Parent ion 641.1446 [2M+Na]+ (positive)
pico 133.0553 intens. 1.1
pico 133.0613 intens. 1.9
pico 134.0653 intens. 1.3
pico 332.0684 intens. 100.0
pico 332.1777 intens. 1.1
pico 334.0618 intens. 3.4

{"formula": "C13H15N3O4S", "precursor_ion": "C26H30N6NaO8S2+", "smiles": "Cc1cc(NS(=O)(=O)c2ccc(CC(=O)O)cc2)nn1C", "name": "2-{4-[(1,5-dimethyl-1H-pyrazol-3-yl)sulfamoyl]phenyl}acetic acid", "instrument": "Bruker timsTOF Pro 2", "collision_energy": "stepped 20/40/60 eV", "ccs": "240.3"}
